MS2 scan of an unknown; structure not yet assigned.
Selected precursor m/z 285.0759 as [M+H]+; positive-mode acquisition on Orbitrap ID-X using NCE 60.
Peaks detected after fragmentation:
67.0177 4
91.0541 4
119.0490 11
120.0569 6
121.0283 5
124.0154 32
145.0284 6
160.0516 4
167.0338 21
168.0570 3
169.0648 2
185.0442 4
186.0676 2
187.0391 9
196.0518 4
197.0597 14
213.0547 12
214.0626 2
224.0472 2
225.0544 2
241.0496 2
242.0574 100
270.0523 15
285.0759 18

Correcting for [M+H]+, the parent compound comes out at 285.0759 - 1.0073 = 284.0686 Da.
Mass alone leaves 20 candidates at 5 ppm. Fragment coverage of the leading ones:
C7H14FN4O5P +0.1 ppm, 97%
C16H12O5 +0.5 ppm, 100%
C14H14F2O2S +1.3 ppm, 93%
C10H13N4O4P +4.2 ppm, 93%
Fragment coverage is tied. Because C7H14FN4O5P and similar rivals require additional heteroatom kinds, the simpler C16H12O5 is chosen (+0.5 ppm; RDBE 11).
Fragment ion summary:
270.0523 C15H10O5+, loss of a methyl radical (CH3)
242.0574 C14H10O4+, loss of C2H3O
145.0284 C9H5O2+, loss of C7H8O3
119.0490 C8H7O+, loss of C8H6O4
Annotated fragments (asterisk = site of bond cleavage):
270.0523 *Oc1cc(O)c2c(=O)cc(-c3ccc(O)cc3)oc2c1
Top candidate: Genkwanin, C16H12O5, SMILES COc1cc(O)c2c(=O)cc(-c3ccc(O)cc3)oc2c1
